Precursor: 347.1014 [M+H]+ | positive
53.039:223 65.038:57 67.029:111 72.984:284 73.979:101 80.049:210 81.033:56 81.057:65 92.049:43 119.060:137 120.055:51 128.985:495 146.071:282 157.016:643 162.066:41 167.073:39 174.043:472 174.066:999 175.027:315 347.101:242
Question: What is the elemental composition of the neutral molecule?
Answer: C15H15ClN6O2
Question: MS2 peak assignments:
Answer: 174.066 C9H8N3O+, 157.016 C6H6ClN2O+, 128.985 C4H2ClN2O+
Question: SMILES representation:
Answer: CCn1cc(Cl)c(C(=O)N2CCc3nc4cc[nH]n4c(=O)c3C2)n1
Question: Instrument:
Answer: Orbitrap ID-X, MSn scans merged into one pseudo-MS2
Question: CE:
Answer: stepped or merged NCE 20/30/40/60
